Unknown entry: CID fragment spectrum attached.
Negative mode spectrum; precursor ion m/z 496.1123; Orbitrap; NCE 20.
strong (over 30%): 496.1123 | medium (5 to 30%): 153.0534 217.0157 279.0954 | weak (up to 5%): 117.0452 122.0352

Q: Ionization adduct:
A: [M-H]-
Q: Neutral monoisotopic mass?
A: 497.1191
Q: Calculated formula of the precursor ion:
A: C23H22N5O4S2-
Q: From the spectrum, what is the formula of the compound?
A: C23H23N5O4S2
Q: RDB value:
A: 15
Q: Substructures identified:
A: methoxy, aniline nitrogen, sulfonamide, benzene ring, thiazole, pyrimidine
Q: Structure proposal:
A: CCc1ccc(-c2csc(Nc3ccc(S(=O)(=O)Nc4cc(OC)nc(OC)n4)cc3)n2)cc1
